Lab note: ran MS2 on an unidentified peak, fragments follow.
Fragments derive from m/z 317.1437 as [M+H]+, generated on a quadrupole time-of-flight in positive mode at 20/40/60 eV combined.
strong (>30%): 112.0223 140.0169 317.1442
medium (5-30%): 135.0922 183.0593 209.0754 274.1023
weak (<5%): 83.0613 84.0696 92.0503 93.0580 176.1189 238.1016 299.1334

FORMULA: C16H20N4OS
SMILES: c1(CN2CCN(C(=O)c3cnc(CC)s3)CC2)ccccn1
NAME: 1-(2-ethyl-1,3-thiazole-5-carbonyl)-4-[(pyridin-2-yl)methyl]piperazine
